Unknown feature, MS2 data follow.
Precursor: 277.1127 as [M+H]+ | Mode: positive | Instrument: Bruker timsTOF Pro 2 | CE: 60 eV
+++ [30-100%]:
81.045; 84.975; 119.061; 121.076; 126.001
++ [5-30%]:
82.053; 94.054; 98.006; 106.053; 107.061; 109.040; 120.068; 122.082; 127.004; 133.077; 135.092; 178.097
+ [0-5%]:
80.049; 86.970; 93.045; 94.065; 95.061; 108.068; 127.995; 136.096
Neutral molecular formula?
C13H16N4OS
Report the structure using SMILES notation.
Cc1nscc1C(=O)NCC1CCn2ccnc2C1
